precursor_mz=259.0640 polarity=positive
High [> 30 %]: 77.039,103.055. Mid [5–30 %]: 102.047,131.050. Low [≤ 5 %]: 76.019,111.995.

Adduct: [M+H]+. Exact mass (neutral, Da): 258.0560. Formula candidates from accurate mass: C14H11ClN2O (+2.8 ppm), C9H16F2O2S2 (+2.9 ppm), C6H9F3N4O4 (-3.4 ppm), C12H16ClO2P (-3.6 ppm), C9H11FN4O2S (-7.6 ppm); 30 CHNOPSFCl formulas within 10 ppm. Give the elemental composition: C14H11ClN2O. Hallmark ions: 77.039 = phenyl. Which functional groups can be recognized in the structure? amide; benzene ring; pyridine; aryl chloride. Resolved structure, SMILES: C=Cc1ccc(C(=O)Nc2ncccc2Cl)cc1. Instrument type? Bruker timsTOF Pro 2. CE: 60 eV. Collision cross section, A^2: 155.6.
